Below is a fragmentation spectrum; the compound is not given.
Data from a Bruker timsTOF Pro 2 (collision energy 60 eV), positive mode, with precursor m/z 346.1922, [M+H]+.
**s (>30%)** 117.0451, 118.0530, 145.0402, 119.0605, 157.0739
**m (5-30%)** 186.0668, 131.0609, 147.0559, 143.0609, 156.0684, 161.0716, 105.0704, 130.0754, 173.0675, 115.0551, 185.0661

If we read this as [M+H]+, the neutral should be 346.1922 - 1.0073 = 345.1849 Da.
Candidate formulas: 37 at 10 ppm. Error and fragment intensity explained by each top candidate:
C19H24FN3O2 -1.0 ppm, 85%
C22H23N3O +2.3 ppm, 85%
C19H27N3OS -7.4 ppm, 85%
Parsimony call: C22H23N3O (+2.3 ppm, RDBE 13) beats C19H24FN3O2, which covers the fragments equally but needs more heteroatom kinds.
Diagnostic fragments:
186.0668 C10H8N3O+, loss of C12H16
147.0559 C8H7N2O+, loss of C14H17N
145.0402 C8H5N2O+, loss of C14H19N
119.0605 C7H7N2+, loss of C15H17NO
118.0530 C7H6N2+, loss of C15H18NO
117.0451 C7H5N2+, loss of C15H19NO
105.0704 C8H9+, loss of C14H15N3O
Explained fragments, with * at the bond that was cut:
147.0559 *C(=O)c1cnc2cc[nH]c2c1
145.0402 *C(=O)c1cnc2cc[nH]c2c1
119.0605 *c1cnc2cc[nH]c2c1
118.0530 *c1cnc2cc[nH]c2c1
Identified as Cc1ccccc1C1CC(N(C(=O)c2cnc3cc[nH]c3c2)C2CC2)C1 (molecular formula C22H23N3O).
